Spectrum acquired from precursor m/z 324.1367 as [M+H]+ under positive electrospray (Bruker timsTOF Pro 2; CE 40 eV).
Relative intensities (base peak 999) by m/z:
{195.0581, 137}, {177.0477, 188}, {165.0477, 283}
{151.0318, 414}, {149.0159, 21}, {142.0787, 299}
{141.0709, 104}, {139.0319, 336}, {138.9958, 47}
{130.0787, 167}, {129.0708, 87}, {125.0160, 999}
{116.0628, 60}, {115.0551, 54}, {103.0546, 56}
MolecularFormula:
C17H22ClNO3
Connectivity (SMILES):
CCOC1CN(C(=O)C2(c3ccccc3Cl)CCOCC2)C1
What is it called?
1-[4-(2-chlorophenyl)oxane-4-carbonyl]-3-ethoxyazetidine
